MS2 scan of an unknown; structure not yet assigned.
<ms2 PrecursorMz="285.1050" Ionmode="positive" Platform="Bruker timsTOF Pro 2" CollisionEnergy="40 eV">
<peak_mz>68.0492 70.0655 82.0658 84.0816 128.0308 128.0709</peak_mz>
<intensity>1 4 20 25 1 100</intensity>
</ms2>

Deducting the [M+H]+ adduct from the precursor gives 285.1050 - 1.0073 = 284.0977 Da.
The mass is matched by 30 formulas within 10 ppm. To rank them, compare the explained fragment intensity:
C8H20N4O3S2 +0.1 ppm, 100%
C13H14F2N2O3 +1.7 ppm, 100%
C7H15F2N6O2P +5.3 ppm, 100%
C10H21ClN2O3S +5.6 ppm, 100%
Both C13H14F2N2O3 and C8H20N4O3S2 annotate the same product ions, yet the formula is C13H14F2N2O3 (+1.7 ppm, RDBE 7).
How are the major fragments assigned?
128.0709 C6H10NO2+, loss of C7H5F2NO
84.0816 C5H10N+, loss of C8H5F2NO3
82.0658 C5H8N+, loss of C8H7F2NO3
70.0655 C4H8N+, loss of C9H7F2NO3; pyrrolinium (proline/pyrrolidine immonium)
The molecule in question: methyl 2-[(3,4-difluorophenyl)carbamoyl]pyrrolidine-1-carboxylate (C13H14F2N2O3), SMILES COC(=O)N1CCCC1C(=O)Nc1ccc(F)c(F)c1.
